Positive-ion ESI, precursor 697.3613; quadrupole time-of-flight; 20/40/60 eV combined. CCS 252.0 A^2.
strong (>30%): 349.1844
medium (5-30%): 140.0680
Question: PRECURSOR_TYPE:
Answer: [2M+H]+
Question: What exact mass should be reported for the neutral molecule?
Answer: 348.1773
Question: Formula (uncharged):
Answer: C15H23F3N4O2
Question: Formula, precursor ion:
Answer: C30H47F6N8O4+
Question: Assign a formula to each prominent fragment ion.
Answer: 349.1844 C15H24F3N4O2+; 140.0680 C5H9F3N+
Question: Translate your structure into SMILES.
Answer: CCN(CC1CCN(c2cc(=O)n(C)c(=O)n2C)C1)CC(F)(F)F
